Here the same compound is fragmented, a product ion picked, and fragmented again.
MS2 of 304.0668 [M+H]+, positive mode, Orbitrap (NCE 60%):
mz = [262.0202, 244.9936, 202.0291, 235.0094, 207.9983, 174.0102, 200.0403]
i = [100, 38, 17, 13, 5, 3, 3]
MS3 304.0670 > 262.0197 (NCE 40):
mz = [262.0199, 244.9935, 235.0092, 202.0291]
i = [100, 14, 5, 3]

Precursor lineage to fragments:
C15H15ClN3S+ -(C3H6)-> C12H9ClN3S+
- Predicted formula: C15H14ClN3S
- Please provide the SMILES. CC(C)Nc1ncnc2cc(-c3ccc(Cl)cc3)sc12
